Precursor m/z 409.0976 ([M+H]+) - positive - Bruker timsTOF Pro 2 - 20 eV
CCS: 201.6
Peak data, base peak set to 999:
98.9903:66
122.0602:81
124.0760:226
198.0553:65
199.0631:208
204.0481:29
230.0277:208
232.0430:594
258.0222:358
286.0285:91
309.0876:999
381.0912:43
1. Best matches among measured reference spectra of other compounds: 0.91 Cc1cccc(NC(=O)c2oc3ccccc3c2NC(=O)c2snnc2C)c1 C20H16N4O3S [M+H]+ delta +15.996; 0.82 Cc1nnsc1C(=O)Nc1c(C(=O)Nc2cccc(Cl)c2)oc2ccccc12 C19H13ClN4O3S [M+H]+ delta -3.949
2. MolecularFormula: C20H16N4O4S
3. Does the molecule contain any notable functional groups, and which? amide, methoxy, benzene ring, furan
4. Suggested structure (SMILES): COc1ccc(NC(=O)c2oc3ccccc3c2NC(=O)c2snnc2C)cc1
